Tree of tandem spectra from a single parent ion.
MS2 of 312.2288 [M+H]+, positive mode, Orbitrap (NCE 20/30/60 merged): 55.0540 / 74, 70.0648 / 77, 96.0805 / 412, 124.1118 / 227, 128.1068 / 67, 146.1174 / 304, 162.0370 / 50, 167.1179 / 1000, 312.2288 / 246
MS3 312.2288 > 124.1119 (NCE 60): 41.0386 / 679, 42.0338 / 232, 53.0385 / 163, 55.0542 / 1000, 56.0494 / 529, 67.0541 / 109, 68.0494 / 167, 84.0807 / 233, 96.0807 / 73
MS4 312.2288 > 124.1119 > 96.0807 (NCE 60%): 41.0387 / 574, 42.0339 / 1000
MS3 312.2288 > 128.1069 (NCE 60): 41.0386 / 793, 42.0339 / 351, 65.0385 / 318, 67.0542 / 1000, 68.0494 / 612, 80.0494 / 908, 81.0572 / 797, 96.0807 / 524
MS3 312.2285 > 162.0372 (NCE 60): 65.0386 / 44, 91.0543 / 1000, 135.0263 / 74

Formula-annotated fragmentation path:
C16H30N3O3+ -(C8H16N2O3)-> C8H14N+ -(C2H4)-> C6H10N+
C16H30N3O3+ -(C9H16N2O2)-> C7H14NO+
{"formula": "C16H29N3O3", "smiles": "COCC1(O)CCN(C(=O)NC2CCN(C3CC3)CC2)CC1"}
